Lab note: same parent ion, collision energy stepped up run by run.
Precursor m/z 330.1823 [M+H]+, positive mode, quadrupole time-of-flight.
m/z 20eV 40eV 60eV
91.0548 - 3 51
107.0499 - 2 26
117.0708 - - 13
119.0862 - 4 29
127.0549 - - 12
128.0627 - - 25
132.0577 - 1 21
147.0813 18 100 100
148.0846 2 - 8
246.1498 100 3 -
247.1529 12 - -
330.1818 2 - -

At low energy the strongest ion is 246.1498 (C15H20NO2+), but at high energy 147.0813 (C10H11O+) outgrows it.
1. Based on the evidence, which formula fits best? C18H23N3O3
2. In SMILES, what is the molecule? Cc1noc(C2C(C)OCCN2CCc2ccc3c(c2)CCO3)n1
